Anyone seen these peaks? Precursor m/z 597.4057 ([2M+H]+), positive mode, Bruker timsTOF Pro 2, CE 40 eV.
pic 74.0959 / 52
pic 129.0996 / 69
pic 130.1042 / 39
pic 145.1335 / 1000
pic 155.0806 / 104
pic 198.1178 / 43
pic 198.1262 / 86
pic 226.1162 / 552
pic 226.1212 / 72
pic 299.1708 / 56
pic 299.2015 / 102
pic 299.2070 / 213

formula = C14H26N4O3
smiles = N(CCNC(=O)NC(C)C(=O)NC(C)CC)C(=O)C1CC1
